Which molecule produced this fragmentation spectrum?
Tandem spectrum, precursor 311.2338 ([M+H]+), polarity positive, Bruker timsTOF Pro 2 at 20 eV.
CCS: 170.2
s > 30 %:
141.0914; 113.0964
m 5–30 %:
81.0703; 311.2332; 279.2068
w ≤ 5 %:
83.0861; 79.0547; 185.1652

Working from [M+H]+: M = 311.2338 - 1.0073 = 310.2265 Da.
Within 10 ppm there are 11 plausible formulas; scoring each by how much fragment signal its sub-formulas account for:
C10H30N8OS +0.6 ppm, 34%
C17H30N2O3 +2.8 ppm, 100%
C11H31N6O2P +6.2 ppm, 39%
C10H27FN8O2 +7.8 ppm, 34%
Given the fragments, C17H30N2O3 is the most plausible formula (+2.8 ppm; RDBE 4).
Which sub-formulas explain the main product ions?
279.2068 C16H27N2O2+, loss of methanol (CH4O)
141.0914 C8H13O2+, loss of C9H18N2O
113.0964 C7H13O+, loss of C10H18N2O2
83.0861 C6H11+, loss of C11H20N2O3
81.0703 C6H9+, loss of C11H22N2O3
79.0547 C6H7+, loss of C11H24N2O3
Likely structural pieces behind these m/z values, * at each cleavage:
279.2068 *CCC1(C(=O)N2CCCN(C(=O)C(C)C)CC2)CCC1
141.0914 *C(=O)C1(CCOC)CCC1
113.0964 *C1(CCOC)CCC1
83.0861 *CCC1(*)CCC1
This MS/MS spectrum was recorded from COCCC1(C(=O)N2CCCN(C(=O)C(C)C)CC2)CCC1, which has the formula C17H30N2O3.
